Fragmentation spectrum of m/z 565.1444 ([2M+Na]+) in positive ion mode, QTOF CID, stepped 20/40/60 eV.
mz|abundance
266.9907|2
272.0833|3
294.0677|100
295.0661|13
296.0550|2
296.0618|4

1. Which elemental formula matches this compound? C14H13N3OS
